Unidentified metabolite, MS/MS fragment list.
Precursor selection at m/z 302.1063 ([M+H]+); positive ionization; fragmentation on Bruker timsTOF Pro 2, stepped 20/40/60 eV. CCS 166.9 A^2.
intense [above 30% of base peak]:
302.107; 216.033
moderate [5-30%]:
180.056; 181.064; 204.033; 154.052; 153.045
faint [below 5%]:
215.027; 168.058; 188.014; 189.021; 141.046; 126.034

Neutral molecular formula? C16H16ClN3O
What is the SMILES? N1(c2c(C#N)cnc3c(Cl)cccc23)CCC(O)C(C)C1
Compound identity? 8-chloro-4-(4-hydroxy-3-methylpiperidin-1-yl)quinoline-3-carbonitrile
